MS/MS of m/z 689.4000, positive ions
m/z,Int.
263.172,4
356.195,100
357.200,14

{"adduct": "[2M+Na]+", "formula": "C18H27N3O3", "fragments": "356.195 C18H27N3NaO3+", "instrument": "Bruker timsTOF Pro 2", "collision_energy": "stepped 20/40/60 eV", "ccs": "247.8"}
